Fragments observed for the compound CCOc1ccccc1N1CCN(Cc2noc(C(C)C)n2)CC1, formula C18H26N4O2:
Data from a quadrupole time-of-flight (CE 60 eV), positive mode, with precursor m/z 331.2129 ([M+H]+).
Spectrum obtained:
30-100%: 120.0451 [C7H6NO+] 134.0607 [C8H8NO+] 148.0766 [C9H10NO+] 175.0874 [C10H11N2O+] 204.1265 [C12H16N2O+]. 5-30%: 70.0663 [C4H8N+] 80.0507 [C5H6N+] 93.0343 [C6H5O+] 106.0660 [C7H8N+] 108.0450 [C6H6NO+] 132.0451 [C8H6NO+] 133.0525 146.0610 [C9H8NO+] 160.0713 161.0730 [C9H9N2O+] 189.1031 [C11H13N2O+].
